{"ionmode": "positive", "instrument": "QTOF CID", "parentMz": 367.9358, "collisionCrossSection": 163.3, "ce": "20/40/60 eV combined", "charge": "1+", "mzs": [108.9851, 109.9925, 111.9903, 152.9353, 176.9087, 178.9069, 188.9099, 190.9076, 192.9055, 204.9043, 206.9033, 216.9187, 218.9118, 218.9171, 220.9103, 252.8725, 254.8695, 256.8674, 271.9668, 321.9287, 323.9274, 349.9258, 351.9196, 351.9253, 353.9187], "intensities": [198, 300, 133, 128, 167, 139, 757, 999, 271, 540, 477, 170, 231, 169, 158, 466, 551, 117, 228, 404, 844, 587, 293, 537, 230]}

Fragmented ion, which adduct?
[M+H]+
neutral_monoisotopic_mass:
366.9281
Label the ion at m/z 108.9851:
C6H2Cl+
Formula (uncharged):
C11H11BrClNO4S
Annotation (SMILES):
C1CC(C(=O)O)CN1S(=O)(=O)c1ccc(Br)cc1Cl
